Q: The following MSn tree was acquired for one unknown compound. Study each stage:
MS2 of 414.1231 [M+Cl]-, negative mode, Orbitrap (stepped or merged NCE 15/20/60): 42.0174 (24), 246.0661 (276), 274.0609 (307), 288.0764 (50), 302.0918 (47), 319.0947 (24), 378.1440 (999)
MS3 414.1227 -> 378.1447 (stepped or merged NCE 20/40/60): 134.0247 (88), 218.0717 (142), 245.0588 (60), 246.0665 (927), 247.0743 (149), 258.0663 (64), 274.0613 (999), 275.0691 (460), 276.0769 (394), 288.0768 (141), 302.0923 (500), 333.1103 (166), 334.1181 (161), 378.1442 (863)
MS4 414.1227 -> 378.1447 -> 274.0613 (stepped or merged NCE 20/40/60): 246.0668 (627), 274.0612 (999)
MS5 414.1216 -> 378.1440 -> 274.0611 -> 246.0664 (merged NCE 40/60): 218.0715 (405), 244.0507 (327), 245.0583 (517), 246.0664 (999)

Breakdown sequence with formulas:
C21H21ClN3O4- -(ClH)-> C21H20N3O4- -(C5H12O2)-> C16H8N3O2- -(CO)-> C15H8N3O-
Which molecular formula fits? C21H21N3O4
Which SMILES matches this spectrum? C#Cc1cccc(Nc2ncnc3cc(OCCOC)c(OCCO)cc23)c1
